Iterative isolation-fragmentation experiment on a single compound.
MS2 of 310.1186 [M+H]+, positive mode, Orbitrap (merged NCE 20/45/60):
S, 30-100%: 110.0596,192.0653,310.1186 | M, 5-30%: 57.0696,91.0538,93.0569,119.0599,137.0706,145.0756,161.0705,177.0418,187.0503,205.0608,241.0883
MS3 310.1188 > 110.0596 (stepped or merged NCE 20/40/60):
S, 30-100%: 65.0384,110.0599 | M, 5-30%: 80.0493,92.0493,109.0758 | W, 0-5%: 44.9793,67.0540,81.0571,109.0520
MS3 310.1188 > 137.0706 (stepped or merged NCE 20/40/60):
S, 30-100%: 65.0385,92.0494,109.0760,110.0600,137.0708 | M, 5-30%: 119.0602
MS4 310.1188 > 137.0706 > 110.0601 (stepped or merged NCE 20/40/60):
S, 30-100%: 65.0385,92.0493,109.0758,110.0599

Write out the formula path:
C17H16N3O3+ -(C11H8N2O2)-> C6H8NO+
{"formula": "C17H15N3O3", "smiles": "COc1ccccc1NC(=O)c1cnc2ccc(C)cn2c1=O"}
